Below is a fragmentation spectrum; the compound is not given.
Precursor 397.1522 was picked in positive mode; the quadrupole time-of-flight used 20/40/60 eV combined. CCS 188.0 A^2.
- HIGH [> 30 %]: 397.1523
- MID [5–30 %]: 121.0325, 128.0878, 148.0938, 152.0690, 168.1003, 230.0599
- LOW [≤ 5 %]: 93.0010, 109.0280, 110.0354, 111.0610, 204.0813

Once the [M+H]+ adduct is accounted for, M = 397.1522 - 1.0073 = 396.1449 Da.
formula_candidates=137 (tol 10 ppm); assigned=C15H23F3N4O3S; error=+1.6 ppm; rdbe=5
Top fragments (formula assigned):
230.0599 C8H12N3O3S+, loss of C7H12F3N
168.1003 C7H13F3N+, loss of C8H11N3O3S
152.0690 C6H9F3N+, loss of C9H15N3O3S
148.0938 C7H12F2N+, loss of C8H12FN3O3S
128.0878 C7H11FN+, loss of C8H13F2N3O3S
Candidate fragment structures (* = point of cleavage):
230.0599 *C(=O)Nc1ccn(CCS(=O)(=O)CC)n1
168.1003 *N1CCC(C(F)(F)F)C1(C)C
Formula C15H23F3N4O3S - structure CCS(=O)(=O)CCn1ccc(NC(=O)N2CCC(C(F)(F)F)C2(C)C)n1.
Isomers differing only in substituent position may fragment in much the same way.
